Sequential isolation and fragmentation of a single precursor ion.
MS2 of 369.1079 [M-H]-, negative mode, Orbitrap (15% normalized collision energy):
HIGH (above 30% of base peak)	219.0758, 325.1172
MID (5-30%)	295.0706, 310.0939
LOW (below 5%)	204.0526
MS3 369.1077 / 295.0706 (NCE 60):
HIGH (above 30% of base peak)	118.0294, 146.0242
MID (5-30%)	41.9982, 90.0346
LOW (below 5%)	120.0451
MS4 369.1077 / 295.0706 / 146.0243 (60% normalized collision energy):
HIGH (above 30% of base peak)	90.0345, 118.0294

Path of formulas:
C19H17N2O6-, minus C3H6O2 gives C16H11N2O4-, minus C8H7NO2 gives C8H4NO2-
formula: C19H18N2O6
name: (2R)-(((4,7-dimethoxy-1H-indol-2-yl)carbonyl)amino)(4-hydroxyphenyl)ethanoic acid
smiles: COc1ccc(OC)c2[nH]c(C(=O)NC(C(=O)O)c3ccc(O)cc3)cc12
